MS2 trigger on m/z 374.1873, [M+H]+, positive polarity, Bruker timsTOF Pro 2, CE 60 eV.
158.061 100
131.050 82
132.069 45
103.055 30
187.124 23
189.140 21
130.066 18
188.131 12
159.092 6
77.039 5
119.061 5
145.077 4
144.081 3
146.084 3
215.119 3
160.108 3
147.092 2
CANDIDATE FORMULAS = C17H28ClF4NO (+1.3 ppm), C23H23N3O2 (+2.7 ppm), C16H28FN5S2 (+8.1 ppm); 67 CHNOPSFCl formulas within 10 ppm
FORMULA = C23H23N3O2
FRAGMENTS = 187.124 C12H15N2+; 158.061 C10H8NO+; 132.069 C8H8N2+; 131.050 C9H7O+; 103.055 C8H7+
DIAGNOSTIC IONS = 77.039 = phenyl
SMILES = O=C(Cc1cc2ccccc2c(=O)[nH]1)N1CC2CCCCN2c2ccccc21
